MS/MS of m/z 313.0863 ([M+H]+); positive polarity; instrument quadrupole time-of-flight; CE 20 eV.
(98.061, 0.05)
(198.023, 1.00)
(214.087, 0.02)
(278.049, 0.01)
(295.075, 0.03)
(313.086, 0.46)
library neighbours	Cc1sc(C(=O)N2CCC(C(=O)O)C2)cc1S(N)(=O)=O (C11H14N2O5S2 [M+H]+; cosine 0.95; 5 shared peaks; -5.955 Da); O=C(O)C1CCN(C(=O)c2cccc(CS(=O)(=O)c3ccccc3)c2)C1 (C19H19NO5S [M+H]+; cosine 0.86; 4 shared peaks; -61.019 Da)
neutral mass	312.0780
formula	C13H16N2O5S
precursor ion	C13H17N2O5S+
fragments	295.075 C13H15N2O4S+; 198.023 C8H8NO3S+; 98.061 C5H8NO+
neutral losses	H2O (water) to 295.075
smiles	Cc1cc(C(=O)N2CCC(C(=O)O)C2)ccc1S(N)(=O)=O
